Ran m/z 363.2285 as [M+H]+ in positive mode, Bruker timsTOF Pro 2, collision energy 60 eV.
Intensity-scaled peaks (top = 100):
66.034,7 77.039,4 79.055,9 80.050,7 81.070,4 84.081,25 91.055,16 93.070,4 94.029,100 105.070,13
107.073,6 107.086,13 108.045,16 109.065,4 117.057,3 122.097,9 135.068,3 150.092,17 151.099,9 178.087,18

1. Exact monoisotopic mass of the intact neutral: 362.2206
2. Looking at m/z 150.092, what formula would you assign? C9H12NO+
3. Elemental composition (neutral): C20H30N2O4
4. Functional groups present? amide, phenol, alcohol, pyridine, pyrrolidine
5. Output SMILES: CC(C)Cc1cc(C(=O)N2CCCC2C2COCCC2(C)O)cc(O)n1
